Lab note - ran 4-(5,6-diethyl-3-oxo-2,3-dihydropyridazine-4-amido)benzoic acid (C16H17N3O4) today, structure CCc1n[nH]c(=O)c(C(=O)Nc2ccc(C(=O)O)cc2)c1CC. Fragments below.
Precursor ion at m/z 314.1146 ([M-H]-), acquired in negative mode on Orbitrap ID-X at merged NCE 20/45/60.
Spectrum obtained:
41.9981;4%
92.0501;69%
118.0294;3%
136.0398;37%
149.0715;4%
151.0871;19%
162.0190;5%
314.1139;100%
